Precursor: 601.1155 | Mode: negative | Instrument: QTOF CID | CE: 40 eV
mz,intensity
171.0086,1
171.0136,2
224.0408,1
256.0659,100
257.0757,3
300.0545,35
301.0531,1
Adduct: [2M-H]-
Formula: C12H15NO6S
Fragments: 300.0545 C12H14NO6S-, 256.0659 C11H14NO4S-
Smiles: COc1ccc(S(=O)(=O)N2CC(C(=O)O)C2)c(OC)c1
